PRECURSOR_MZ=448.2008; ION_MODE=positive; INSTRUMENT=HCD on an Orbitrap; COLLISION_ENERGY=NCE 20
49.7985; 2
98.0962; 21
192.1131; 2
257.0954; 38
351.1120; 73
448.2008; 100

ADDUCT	[M+H]+
FORMULA	C21H29N5O4S
PRECURSOR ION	C21H30N5O4S+
FRAGMENTS	257.0954 C11H17N2O3S+; 98.0962 C6H12N+
RDBE	10
SMILES	Cc1noc(C)c1S(=O)(=O)N1CCC(COc2ccc3nc(C(C)(C)C)cn3n2)CC1
